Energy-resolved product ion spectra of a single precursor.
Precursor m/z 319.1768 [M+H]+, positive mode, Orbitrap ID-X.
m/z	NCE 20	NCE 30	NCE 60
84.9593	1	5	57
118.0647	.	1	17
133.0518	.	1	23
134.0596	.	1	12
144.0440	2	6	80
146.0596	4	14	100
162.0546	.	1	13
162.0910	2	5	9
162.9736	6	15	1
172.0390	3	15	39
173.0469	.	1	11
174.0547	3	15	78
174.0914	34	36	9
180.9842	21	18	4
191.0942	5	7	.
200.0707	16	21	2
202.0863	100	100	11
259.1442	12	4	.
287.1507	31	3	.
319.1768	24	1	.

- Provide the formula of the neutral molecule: C16H22N4O3
- SMILES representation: CCCNC(=O)c1nnn(-c2ccc(OCC)cc2)c1COC
- Which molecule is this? 1-(4-ethoxyphenyl)-5-(methoxymethyl)-N-propyl-1H-1,2,3-triazole-4-carboxamide
